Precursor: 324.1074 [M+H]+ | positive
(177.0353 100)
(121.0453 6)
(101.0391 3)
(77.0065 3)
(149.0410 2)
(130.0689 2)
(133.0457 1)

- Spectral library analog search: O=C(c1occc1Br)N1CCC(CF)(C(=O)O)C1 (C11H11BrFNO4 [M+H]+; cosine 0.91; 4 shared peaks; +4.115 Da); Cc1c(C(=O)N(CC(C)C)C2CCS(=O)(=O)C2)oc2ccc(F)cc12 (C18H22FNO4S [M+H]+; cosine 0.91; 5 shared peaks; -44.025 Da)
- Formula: C16H18FNO3S
- Exercise: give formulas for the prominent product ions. 177.0353 C10H6FO2+; 121.0453 C8H6F+; 101.0391 C8H5+
- What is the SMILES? Cc1c(C(=O)N2CCS(=O)C(C)(C)C2)oc2ccc(F)cc12
- Instrument: Bruker timsTOF Pro 2
- Which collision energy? 40 eV
